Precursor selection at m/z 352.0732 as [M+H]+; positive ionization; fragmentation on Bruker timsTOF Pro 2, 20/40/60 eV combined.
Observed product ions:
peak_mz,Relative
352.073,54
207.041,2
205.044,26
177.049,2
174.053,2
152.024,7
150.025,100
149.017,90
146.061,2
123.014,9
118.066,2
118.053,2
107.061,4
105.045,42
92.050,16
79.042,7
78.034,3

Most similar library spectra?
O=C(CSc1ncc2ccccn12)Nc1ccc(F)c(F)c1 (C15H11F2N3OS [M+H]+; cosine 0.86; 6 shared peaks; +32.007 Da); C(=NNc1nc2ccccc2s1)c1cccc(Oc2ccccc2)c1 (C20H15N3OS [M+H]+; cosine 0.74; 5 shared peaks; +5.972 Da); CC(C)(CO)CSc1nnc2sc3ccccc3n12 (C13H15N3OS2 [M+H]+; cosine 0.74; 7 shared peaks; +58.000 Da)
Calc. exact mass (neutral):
351.0653
Candidate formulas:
C16H12F3N3OS (+1.7 ppm), C10H17N5O5S2 (-3.4 ppm), C26H9NO (-7.1 ppm); 112 CHNOPSFCl formulas within 10 ppm
Predicted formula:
C16H12F3N3OS
Best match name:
2-{imidazo[1,5-a]pyridin-3-ylsulfanyl}-N-(2,3,4-trifluorophenyl)propanamide
What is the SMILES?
CC(Sc1ncc2ccccn12)C(=O)Nc1ccc(F)c(F)c1F
